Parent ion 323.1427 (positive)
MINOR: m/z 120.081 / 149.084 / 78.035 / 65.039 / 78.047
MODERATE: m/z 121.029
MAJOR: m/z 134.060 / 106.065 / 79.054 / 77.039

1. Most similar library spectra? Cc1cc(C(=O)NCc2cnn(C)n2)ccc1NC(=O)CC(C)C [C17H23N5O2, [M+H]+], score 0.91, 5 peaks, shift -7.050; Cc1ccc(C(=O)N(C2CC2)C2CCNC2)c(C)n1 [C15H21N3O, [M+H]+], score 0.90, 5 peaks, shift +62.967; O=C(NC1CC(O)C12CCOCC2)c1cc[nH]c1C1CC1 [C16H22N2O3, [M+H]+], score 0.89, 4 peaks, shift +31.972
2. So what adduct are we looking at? [M+H]+
3. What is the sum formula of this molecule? C16H22N2O3S
4. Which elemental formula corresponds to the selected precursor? C16H23N2O3S+
5. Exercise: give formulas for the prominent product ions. 134.060 C8H8NO+, 106.065 C7H8N+, 79.054 C6H7+
6. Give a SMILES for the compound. CC(=O)N(C)c1ccc(C(=O)N2CC(C)S(=O)C(C)C2)cc1
7. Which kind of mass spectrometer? Bruker timsTOF Pro 2
8. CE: 60 eV
9. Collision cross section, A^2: 178.6
